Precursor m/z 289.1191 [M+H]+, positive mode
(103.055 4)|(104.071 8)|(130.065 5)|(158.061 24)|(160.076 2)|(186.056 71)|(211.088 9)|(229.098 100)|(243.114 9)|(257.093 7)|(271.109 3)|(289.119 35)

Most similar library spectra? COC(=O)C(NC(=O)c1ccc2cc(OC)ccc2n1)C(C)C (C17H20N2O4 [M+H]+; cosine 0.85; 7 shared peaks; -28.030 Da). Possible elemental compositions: C18H15F3 (-2.6 ppm), C15H16N2O4 (+2.8 ppm), C13H18F2N2OS (+3.6 ppm), C11H20F3O3P (+5.6 ppm); 38 CHNOPSFCl formulas within 10 ppm. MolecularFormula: C15H16N2O4. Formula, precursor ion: C15H17N2O4+. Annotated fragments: 257.093 C14H13N2O3+, 243.114 C14H15N2O2+, 229.098 C13H13N2O2+, 211.088 C13H11N2O+, 186.056 C11H8NO2+, 158.061 C10H8NO+, 130.065 C9H8N+, 104.071 C4H10NO2+. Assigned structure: COC(=O)C(C)NC(=O)Cc1coc(-c2ccccc2)n1. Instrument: Bruker timsTOF Pro 2. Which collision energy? 20 eV. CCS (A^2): 166.2.
